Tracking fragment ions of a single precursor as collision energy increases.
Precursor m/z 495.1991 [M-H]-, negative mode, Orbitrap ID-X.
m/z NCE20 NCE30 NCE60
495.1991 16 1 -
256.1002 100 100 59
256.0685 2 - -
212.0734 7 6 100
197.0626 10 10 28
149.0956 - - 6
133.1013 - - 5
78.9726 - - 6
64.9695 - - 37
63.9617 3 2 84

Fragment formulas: 256.1002 C12H18NO3S-. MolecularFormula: C24H36N2O5S2. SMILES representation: Cc1cc(C)c(C)c(S(=O)(=O)NCCN(CCO)S(=O)(=O)c2c(C)c(C)cc(C)c2C)c1C.
